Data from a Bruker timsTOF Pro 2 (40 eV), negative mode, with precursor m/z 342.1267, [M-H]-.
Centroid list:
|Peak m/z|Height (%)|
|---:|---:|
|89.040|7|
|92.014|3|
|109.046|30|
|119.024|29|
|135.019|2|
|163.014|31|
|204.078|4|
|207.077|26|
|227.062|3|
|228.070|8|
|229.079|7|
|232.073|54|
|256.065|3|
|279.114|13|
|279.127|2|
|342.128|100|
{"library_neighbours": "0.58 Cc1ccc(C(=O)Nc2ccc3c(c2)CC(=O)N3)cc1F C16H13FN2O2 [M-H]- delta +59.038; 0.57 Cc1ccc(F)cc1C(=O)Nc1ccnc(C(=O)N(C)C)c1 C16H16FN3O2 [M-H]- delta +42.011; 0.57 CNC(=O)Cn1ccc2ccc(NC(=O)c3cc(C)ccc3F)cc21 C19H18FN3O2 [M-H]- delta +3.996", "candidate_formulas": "C18H18FN3O3 (+2.2 ppm), C18H21N3O2S (-4.3 ppm), C13H24F2NO5P (-5.9 ppm); 59 CHNOPSFCl formulas within 10 ppm", "formula": "C18H18FN3O3", "precursor_ion": "C18H17FN3O3-", "groups": "amide, benzene ring, pyridine, morpholine, aryl fluoride", "smiles": "Cc1ccc(C(=O)Nc2ccc(C(=O)N3CCOCC3)cn2)cc1F"}
